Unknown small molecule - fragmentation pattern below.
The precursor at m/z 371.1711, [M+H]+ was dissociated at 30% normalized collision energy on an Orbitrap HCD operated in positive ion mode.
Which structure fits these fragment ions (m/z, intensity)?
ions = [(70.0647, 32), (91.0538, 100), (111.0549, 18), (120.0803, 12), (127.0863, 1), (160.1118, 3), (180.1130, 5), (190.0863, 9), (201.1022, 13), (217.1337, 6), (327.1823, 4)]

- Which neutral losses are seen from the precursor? CO2 (carbon dioxide) to 327.1823
- Formula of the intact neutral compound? C19H22N4O4
- What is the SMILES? Cc1nccc(OC2CCN(C(=O)CNC(=O)OCc3ccccc3)C2)n1
